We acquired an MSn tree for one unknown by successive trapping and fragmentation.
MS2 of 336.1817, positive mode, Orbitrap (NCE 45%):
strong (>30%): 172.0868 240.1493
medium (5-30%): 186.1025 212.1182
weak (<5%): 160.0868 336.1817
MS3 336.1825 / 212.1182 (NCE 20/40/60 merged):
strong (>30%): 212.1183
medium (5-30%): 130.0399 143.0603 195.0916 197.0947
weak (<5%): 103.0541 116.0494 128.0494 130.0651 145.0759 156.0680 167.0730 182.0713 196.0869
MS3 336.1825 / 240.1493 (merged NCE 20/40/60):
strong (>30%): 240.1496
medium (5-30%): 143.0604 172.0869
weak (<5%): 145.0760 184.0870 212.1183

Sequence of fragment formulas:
C19H22N5O+, minus C6H8N2O gives C13H14N3+
C19H22N5O+, minus C4H4N2O gives C15H18N3+
Adduct: [M+H]+. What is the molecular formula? C19H21N5O. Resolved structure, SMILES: c12ccccc1c(C)nnc2N1CCC(COc2cnccn2)CC1.
